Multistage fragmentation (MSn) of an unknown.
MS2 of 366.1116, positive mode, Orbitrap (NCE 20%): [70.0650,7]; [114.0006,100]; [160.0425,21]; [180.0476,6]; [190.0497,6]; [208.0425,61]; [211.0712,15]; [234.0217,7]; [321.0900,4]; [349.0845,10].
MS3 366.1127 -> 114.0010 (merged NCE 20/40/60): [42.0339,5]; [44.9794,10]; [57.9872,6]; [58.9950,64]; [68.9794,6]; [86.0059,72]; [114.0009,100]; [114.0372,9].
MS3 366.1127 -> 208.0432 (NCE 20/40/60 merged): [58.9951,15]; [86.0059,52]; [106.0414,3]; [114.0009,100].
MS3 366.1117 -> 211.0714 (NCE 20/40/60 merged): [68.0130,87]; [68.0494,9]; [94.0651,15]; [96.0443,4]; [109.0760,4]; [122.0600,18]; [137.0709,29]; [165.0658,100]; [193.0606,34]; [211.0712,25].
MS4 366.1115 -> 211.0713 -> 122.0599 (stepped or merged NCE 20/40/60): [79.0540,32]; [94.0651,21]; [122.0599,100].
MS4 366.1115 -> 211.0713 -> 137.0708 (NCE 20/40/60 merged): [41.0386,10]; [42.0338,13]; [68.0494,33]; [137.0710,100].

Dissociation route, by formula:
C16H20N3O5S+ -(C12H16N2O4)-> C4H4NOS+
C16H20N3O5S+ -(C6H10N2O3)-> C10H10NO2S+
C16H20N3O5S+ -(C7H9NOS)-> C9H11N2O4+ -(C2H3NO3)-> C7H8NO+
C16H20N3O5S+ -(C7H9NOS)-> C9H11N2O4+ -(C2H2O3)-> C7H9N2O+
Question: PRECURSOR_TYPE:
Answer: [M+H]+
Question: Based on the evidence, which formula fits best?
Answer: C16H19N3O5S
Question: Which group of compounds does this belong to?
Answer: Organoheterocyclic compounds > Lactams > Beta lactams
Question: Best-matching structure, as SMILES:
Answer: C(N)(C(=O)NC1C(=O)N2C1SC(C)(C)C2C(=O)O)c1ccc(O)cc1
Question: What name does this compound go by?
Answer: amoxicillin
